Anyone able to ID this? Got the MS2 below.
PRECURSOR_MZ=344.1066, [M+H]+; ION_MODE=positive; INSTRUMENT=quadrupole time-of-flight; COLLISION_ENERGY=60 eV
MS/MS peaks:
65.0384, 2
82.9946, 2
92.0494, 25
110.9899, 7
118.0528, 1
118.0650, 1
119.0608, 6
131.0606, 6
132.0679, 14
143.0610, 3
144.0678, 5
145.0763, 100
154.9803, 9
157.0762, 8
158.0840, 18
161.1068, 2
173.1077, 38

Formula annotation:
C17H17N3O3S
Resolved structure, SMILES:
CCn1c(CCNC(=O)c2ccc(C(=O)O)s2)nc2ccccc21
